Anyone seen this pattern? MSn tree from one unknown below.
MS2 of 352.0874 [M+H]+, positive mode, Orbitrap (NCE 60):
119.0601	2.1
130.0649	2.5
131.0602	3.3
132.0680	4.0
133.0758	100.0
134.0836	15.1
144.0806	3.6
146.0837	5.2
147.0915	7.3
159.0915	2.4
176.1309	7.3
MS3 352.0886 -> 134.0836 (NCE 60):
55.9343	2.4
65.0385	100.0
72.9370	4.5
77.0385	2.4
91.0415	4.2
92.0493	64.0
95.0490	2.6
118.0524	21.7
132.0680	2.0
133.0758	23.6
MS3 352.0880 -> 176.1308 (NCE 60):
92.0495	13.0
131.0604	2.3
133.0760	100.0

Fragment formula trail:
C16H19ClN3O2S+ -(C8H9ClNO2S)-> C8H10N2+
C16H19ClN3O2S+ -(C5H3ClNO2S)-> C11H16N2+
Question: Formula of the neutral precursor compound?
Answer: C16H18ClN3O2S
Question: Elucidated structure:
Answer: CC1CN(C)c2ccccc2N(S(=O)(=O)c2cncc(Cl)c2)C1
